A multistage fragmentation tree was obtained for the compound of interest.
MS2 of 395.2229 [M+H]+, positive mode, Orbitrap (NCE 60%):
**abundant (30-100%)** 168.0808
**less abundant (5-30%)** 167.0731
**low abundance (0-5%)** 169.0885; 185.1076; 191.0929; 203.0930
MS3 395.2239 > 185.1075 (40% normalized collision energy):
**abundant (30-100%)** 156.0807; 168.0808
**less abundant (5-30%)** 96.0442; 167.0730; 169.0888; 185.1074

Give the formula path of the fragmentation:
C26H27N4+ -(C14H14N2)-> C12H13N2+
Candidate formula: C26H26N4
What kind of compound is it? Organoheterocyclic compounds > Pyridines and derivatives > Phenylpyridines
Canonical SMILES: c1ccc(-c2ccc(CNCCNCc3ccc(-c4ccccn4)cc3)cc2)nc1
